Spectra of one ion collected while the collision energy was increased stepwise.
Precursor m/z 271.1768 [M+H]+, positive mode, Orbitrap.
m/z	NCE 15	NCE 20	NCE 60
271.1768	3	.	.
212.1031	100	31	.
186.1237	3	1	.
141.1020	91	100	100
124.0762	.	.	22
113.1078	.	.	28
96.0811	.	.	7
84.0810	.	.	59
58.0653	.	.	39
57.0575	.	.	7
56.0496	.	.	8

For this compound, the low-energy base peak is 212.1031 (C9H14N3O3+) and the high-energy base peak is 141.1020 (C7H13N2O+).
Question: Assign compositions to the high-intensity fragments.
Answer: 212.1031 C9H14N3O3+, 141.1020 C7H13N2O+, 124.0762 C7H10NO+, 113.1078 C6H13N2+, 84.0810 C5H10N+, 58.0653 C3H8N+
Question: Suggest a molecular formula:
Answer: C12H22N4O3
Question: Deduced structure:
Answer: CC(C)NC(=O)NC(=O)C(C)N(C)C1CCNC1=O
